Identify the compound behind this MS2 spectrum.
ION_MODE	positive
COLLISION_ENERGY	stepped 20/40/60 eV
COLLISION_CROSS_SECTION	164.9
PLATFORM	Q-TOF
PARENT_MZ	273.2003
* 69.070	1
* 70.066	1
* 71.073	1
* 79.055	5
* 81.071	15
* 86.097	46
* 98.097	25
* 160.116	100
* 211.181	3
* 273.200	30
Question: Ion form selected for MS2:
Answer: [M+H]+
Question: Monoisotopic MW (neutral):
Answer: 272.1922
Question: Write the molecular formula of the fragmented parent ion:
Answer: C14H29N2OS+
Question: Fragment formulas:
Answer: 160.116 C8H18NS+, 98.097 C6H12N+, 86.097 C5H12N+
Question: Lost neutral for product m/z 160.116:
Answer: C6H11NO
Question: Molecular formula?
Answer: C14H28N2OS
Question: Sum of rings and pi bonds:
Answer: 2
Question: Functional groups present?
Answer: amide; primary amine; thioether
Question: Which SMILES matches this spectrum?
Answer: CCSC1CCCCN(C(=O)C(N)C(C)(C)C)C1
